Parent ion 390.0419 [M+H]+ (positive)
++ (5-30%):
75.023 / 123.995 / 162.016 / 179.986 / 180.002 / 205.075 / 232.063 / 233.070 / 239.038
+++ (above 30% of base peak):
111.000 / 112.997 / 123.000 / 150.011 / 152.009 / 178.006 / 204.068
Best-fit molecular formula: C18H13Cl2N3O3. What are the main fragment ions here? 178.006 C9H5ClNO+, 150.011 C8H5ClN+, 123.995 C6H3ClN+, 123.000 C7H4Cl+, 111.000 C6H4Cl+. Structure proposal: CNC(=O)c1ccc(Cl)c(NC(=O)c2cc(-c3cccc(Cl)c3)no2)c1. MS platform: Bruker timsTOF Pro 2. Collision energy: 60 eV. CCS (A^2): 202.0.
